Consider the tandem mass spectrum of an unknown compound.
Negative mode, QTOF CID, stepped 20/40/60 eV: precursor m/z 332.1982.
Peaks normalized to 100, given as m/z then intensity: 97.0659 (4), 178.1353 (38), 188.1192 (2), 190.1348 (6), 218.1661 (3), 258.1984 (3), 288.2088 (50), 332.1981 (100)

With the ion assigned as [M-H]-, the free molecule has mass 332.1982 + 1.0073 = 333.2055.
Tolerance 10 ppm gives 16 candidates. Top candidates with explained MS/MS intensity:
C18H27N3O3 +0.7 ppm, 100%
C12H28N7O2P +3.8 ppm, 98%
C16H32NO4P -4.3 ppm, 100%
C17H32ClNO3 -4.8 ppm, 100%
C11H24FN9O2 +5.3 ppm, 98%
Tie-break: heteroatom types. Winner C18H27N3O3 (+0.7 ppm, RDBE 7); runner-up C16H32NO4P needs more element kinds.
Peak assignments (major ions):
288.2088 C17H26N3O-, loss of carbon dioxide (CO2)
258.1984 C16H24N3-, loss of C2H2O3
190.1348 C11H16N3-, loss of C7H10O3
178.1353 C10H16N3-, loss of C8H10O3
97.0659 C6H9O-, loss of C12H17N3O2
Cleaved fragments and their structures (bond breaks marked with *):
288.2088 *C12CCOCC1CN(c1nc(C(C)(C)C)nc(C)c1C)C2
178.1353 *N(*)c1nc(C(C)(C)C)nc(C)c1C
ID: Cc1nc(C(C)(C)C)nc(N2CC3COCCC3(C(=O)O)C2)c1C  FORMULA: C18H27N3O3
